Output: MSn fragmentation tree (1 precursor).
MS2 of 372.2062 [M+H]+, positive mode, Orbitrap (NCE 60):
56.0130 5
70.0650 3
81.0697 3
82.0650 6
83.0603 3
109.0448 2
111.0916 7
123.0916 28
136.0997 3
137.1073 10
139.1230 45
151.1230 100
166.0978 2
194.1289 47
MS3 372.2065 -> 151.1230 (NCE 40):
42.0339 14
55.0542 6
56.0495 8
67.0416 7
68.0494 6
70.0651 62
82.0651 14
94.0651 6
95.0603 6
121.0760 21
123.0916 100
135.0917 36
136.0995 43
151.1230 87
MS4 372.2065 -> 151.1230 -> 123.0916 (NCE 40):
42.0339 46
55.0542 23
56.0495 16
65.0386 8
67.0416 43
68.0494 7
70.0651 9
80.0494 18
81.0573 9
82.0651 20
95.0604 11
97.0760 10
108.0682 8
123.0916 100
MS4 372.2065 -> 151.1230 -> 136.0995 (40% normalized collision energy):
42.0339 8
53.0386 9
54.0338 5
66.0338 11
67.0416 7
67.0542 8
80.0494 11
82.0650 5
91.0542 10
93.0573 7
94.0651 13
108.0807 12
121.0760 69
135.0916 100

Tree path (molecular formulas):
C16H30N5O3S+ -(C7H15N3O3S)-> C9H15N2+ -(C2H4)-> C7H11N2+
C16H30N5O3S+ -(C7H15N3O3S)-> C9H15N2+ -(CH3)-> C8H12N2+
Formula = C16H29N5O3S
Smiles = CCc1nn(C)c(CC)c1CNC(=O)N1CCC(CS(N)(=O)=O)CC1
